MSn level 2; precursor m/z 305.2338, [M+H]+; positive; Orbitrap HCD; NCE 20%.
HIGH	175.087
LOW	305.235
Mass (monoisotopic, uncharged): 304.2263
Anyone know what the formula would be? C17H28N4O
Major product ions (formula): 175.087 C10H11N2O+
Neutral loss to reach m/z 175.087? C7H18N2
SMILES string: CCN(CC)CCCNCc1ccc2c(c1)n(C)c(=O)n2C
